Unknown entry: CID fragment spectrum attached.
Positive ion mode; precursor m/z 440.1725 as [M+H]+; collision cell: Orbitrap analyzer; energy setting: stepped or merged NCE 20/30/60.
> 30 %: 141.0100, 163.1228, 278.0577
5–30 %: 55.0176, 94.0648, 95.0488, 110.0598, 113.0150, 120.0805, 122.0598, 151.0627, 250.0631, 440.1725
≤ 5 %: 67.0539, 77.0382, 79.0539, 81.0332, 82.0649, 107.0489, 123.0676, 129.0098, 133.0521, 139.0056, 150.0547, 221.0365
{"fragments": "278.0577 C14H13ClNO3+; 163.1228 C10H15N2+; 141.0100 C7H6ClO+; 122.0598 C7H8NO+; 94.0648 C6H8N+", "formula": "C24H26ClN3O3", "rdbe": "13", "smiles": "O=C(COc1ccc(Cl)cc1)NCC(c1ccco1)N1CCN(c2ccccc2)CC1"}
